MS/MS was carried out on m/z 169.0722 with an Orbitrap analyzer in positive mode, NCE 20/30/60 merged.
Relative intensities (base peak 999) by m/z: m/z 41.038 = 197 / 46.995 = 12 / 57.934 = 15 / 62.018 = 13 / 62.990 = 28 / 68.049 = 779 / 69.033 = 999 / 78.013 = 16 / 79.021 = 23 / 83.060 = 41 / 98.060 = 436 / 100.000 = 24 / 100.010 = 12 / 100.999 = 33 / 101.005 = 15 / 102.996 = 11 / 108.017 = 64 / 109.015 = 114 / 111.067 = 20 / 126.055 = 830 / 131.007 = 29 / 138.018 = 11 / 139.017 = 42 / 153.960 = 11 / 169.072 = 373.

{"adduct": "[M+H]+", "formula": "C6H8N4O2", "rdbe": "5", "groups": "carboxylic acid", "smiles": "O=C(O)Cn1nnnc1C1CC1"}
